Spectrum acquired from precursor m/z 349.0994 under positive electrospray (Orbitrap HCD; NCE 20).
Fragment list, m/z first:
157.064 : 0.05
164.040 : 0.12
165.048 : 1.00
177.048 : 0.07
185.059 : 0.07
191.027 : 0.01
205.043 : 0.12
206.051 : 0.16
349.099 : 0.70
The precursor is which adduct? [M+H]+
Neutral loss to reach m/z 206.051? C10H7O
What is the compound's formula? C20H16N2O2S
Compute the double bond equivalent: 14
Which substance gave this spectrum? N-(6-methyl-1,3-benzothiazol-2-yl)-2-(1-naphthyloxy)acetamide
Give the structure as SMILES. Cc1ccc2nc(NC(=O)COc3cccc4ccccc34)sc2c1
